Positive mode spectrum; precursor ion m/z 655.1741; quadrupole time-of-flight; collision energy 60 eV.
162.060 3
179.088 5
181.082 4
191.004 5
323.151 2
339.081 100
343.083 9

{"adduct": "[2M+Na]+", "formula": "C13H20N2O3S2", "rdbe": "5", "smiles": "CS(=O)(=O)N1CCCC1CNC(=O)CCc1ccsc1", "name": "N-{[(2R)-1-methanesulfonylpyrrolidin-2-yl]methyl}-3-(thiophen-3-yl)propanamide"}
